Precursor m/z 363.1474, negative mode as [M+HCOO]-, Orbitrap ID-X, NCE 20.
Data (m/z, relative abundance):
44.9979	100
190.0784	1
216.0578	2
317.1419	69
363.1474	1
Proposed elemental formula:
C16H19FN4O2
List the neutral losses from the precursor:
CH2O2 (formic acid from the adduct) to 317.1419
Structure, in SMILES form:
CC1(NC(=O)NCc2ccc(-n3ccnc3)c(F)c2)CCOC1
